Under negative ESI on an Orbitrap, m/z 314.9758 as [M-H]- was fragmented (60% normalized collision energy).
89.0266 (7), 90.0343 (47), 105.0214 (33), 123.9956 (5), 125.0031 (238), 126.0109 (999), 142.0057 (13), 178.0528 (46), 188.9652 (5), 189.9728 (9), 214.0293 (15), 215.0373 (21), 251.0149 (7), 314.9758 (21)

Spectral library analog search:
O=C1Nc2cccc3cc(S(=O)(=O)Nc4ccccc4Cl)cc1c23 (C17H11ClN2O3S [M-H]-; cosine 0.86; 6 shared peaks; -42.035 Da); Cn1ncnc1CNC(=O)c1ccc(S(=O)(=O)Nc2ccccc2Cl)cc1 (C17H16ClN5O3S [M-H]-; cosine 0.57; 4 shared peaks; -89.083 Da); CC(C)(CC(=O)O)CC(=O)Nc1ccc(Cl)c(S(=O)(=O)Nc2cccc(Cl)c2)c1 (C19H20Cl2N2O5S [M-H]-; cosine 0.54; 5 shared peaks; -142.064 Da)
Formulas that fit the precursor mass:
C9H8Cl2F2N2O4 (+0.5 ppm), C16H6F2OS2 (+0.8 ppm), C12H10Cl2N2O2S (-2.9 ppm), C15H5FO5S (-3.5 ppm); 45 CHNOPSFCl formulas within 5 ppm
Proposed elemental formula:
C12H10Cl2N2O2S
Formula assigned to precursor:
C12H9Cl2N2O2S-
Annotate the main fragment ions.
126.0109 C6H5ClN-, 90.0343 C6H4N-
Which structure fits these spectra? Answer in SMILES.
Nc1cc(S(=O)(=O)Nc2ccccc2Cl)ccc1Cl
